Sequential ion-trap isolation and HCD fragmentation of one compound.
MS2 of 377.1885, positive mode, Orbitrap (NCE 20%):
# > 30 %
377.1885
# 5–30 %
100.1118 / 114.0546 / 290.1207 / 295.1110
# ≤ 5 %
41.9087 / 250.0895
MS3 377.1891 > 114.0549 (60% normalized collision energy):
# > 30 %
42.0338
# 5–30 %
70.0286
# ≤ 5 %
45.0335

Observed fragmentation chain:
C20H29N2O3S+ -(C15H21NOS)-> C5H8NO2+
1. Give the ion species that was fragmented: [M+H]+
2. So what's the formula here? C20H28N2O3S
3. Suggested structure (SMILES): O=C(NC1CCCCC1)C1CCc2sc(C(=O)N3CCOCC3)cc2C1
4. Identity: N-CYCLOHEXYL-2-(MORPHOLINE-4-CARBONYL)-4,5,6,7-TETRAHYDRO-1-BENZOTHIOPHENE-5-CARBOXAMIDE
